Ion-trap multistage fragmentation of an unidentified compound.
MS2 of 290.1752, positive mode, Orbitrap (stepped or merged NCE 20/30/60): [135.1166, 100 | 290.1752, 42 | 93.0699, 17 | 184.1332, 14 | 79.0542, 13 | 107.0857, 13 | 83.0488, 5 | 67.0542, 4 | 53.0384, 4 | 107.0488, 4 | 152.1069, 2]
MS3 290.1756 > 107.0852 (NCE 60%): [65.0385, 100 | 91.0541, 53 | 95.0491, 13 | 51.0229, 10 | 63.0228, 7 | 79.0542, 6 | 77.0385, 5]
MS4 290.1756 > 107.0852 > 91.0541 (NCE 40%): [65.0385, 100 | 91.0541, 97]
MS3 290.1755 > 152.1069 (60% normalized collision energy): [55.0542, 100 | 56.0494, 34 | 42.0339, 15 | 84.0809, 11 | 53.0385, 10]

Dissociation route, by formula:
C17H24NO3+ -(C9H13NO3)-> C8H11+ -(CH4)-> C7H7+
C17H24NO3+ -(C8H10O2)-> C9H14NO+
{"adduct": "[M+H]+", "formula": "C17H23NO3", "smiles": "COCc1ccc(C(=O)NC23CC4CC(CC(C4)C2)C3)o1"}
